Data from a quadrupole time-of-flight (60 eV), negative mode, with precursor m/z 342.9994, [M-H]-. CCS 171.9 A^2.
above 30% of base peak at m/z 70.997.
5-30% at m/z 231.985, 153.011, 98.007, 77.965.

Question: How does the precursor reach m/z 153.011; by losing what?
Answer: C5H6N2O2S2
Question: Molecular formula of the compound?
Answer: C13H13ClN2O3S2
Question: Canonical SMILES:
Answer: Cc1ncsc1CNS(=O)(=O)c1cc(Cl)cc2c1OCC2
